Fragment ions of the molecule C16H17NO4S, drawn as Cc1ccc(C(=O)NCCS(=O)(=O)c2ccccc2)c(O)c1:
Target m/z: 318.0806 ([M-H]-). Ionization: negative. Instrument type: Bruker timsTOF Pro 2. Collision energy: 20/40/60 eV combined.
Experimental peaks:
strong (>30%): 141.0020 [C6H5O2S-] 150.0563 [C8H8NO2-]
medium (5-30%): 77.0399 [C6H5-] 105.0348 [C7H5O-] 107.0507 [C7H7O-] 132.0457 [C8H6NO-]
weak (<5%): 318.0816 [C16H16NO4S-]
